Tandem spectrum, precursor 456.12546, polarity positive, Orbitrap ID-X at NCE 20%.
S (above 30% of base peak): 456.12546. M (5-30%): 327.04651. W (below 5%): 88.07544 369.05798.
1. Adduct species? [M+H]+
2. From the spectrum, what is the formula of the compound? C22H22ClN5O2S
3. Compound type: Organoheterocyclic compounds > Thienodiazepines
4. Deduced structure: Cc1nnc2n1-c1sc(CCC(=O)N3CCOCC3)cc1C(c1ccccc1Cl)=NC2
5. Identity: Apafant
